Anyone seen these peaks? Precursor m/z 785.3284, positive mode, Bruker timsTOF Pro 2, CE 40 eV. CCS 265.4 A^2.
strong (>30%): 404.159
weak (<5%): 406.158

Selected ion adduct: [2M+Na]+. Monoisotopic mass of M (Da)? 381.1689. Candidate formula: C21H23N3O4. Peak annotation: 404.159 C21H23N3NaO4+.
